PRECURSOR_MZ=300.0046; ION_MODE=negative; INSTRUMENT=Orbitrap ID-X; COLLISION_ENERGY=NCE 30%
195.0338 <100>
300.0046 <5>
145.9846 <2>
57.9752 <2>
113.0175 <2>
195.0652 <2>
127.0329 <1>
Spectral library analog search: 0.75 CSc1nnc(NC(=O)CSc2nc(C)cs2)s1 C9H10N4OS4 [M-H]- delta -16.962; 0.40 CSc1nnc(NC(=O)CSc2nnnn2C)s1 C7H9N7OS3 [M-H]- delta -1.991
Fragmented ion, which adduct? [M-H]-
Give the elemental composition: C9H11N5OS3
Can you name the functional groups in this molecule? amide, thioether, imidazole
Propose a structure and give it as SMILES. CSc1nnc(NC(=O)CSc2nccn2C)s1
